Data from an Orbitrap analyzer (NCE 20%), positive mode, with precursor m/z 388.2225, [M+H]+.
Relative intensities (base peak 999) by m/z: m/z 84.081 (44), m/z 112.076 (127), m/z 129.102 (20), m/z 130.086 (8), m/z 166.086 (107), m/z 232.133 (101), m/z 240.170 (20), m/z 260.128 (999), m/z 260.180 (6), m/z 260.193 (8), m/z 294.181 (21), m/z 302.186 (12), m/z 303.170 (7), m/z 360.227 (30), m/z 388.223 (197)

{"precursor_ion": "C21H30N3O4+", "diagnostic_ions": "84.081 = tetrahydropyridinium (piperidine type)", "formula": "C21H29N3O4", "smiles": "CC1(C)C(=O)NCCN1C(=O)C1CCCN(C(=O)CCOc2ccccc2)C1"}
